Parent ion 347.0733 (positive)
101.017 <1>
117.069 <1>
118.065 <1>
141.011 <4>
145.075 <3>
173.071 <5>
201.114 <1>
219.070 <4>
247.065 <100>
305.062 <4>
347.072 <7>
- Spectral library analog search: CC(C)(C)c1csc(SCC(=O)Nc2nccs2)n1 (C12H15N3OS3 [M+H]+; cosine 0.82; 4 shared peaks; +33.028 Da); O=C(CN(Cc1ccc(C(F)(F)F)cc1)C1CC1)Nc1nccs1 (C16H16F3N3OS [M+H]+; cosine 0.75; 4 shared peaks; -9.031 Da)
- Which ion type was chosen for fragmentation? [M+H]+
- What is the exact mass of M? 346.0671
- Formulas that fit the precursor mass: C11H12F2N6O3S (+0.2 ppm), C12H20ClFO6S (+2.0 ppm), C14H14N6OS2 (-3.0 ppm), C14H17ClFN2O3P (+3.1 ppm); 57 CHNOPSFCl formulas within 5 ppm
- Predicted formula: C14H14N6OS2
- Fragmentation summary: 247.065 C11H11N4OS+; 219.070 C10H11N4S+; 141.011 C5H5N2OS+
- Name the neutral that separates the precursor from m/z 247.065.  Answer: C3H4N2S
- Tentative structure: Cc1ccc(-c2nnc(SCC(=O)Nc3nccs3)n2N)cc1
- Instrument: Orbitrap ID-X
- Energy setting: 30% (normalized)
